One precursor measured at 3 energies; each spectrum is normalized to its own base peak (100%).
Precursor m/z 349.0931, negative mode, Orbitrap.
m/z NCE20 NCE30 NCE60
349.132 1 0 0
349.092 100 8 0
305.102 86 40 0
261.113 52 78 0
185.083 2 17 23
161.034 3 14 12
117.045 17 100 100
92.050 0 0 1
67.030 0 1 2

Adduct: [M-H]-
Fragments: 305.102 C17H13N4O2-; 261.113 C16H13N4-; 185.083 C10H9N4-
Formula: C18H14N4O4
Smiles: c1(Nc2nccc(Nc3cccc(C(=O)O)c3)n2)ccc(C(=O)O)cc1
